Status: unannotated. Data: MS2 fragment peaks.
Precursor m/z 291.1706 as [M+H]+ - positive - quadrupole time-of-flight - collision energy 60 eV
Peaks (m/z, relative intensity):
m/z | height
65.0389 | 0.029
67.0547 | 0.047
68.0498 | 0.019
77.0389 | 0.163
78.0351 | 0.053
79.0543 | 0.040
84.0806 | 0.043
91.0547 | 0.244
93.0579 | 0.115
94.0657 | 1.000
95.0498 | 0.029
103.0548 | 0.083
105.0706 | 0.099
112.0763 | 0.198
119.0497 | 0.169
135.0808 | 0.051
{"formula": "C16H22N2O3", "smiles": "COCc1ccc(CNC(=O)C2CC3OCCC3N2)cc1", "name": "rac-(3aR,5R,6aR)-N-{[4-(methoxymethyl)phenyl]methyl}-hexahydro-2H-furo[3,2-b]pyrrole-5-carboxamide"}
